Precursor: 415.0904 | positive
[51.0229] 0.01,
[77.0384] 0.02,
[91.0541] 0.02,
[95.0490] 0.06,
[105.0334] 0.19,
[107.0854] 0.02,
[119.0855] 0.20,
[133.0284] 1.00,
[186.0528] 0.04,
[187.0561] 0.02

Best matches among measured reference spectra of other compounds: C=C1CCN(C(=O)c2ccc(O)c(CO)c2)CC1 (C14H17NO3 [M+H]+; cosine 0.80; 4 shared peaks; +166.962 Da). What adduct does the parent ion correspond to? [M+H]+. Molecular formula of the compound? C21H13F3N2O4. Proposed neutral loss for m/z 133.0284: C13H9F3N2O2. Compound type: Benzofurans / Benzofuranones. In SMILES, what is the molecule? O=C1OC(OC(=O)c2cccnc2Nc2cccc(C(F)(F)F)c2)c2ccccc21. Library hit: Talniflumate. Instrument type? Orbitrap ID-X. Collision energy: NCE 60%.
